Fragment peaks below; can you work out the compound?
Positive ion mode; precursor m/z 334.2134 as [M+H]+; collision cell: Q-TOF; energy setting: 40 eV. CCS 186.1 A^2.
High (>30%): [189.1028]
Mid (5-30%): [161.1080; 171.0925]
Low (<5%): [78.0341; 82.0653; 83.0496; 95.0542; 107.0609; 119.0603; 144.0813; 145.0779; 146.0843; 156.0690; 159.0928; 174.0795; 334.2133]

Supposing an [M+H]+ ion, M works out to 334.2134 - 1.0073 = 333.2061 Da.
Formula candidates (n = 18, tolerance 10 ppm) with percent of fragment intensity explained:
C18H27N3O3 +2.6 ppm, 97%
C16H24FN7 -4.8 ppm, 40%
C13H25F2N7O -8.2 ppm, 13%
Highest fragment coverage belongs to C18H27N3O3, which deviates by +2.6 ppm and has RDBE 7.
Working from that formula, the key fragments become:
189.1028 C11H13N2O+, loss of C7H15NO2
174.0795 C10H10N2O+, loss of C8H18NO2
171.0925 C11H11N2+, loss of C7H17NO3
161.1080 C10H13N2+, loss of C8H15NO3
107.0609 C6H7N2+, loss of C12H21NO3
Explained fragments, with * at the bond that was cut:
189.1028 *C(=O)C1CN(c2ccccn2)CC1C
174.0795 *C(=O)C1CN(c2ccccn2)CC1*
161.1080 *C1CN(c2ccccn2)CC1C
The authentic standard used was (3S,4S)-N-[(3-ethoxy-1-hydroxycyclobutyl)methyl]-4-methyl-1-(pyridin-2-yl)pyrrolidine-3-carboxamide, C18H27N3O3, SMILES CCOC1CC(O)(CNC(=O)C2CN(c3ccccn3)CC2C)C1.
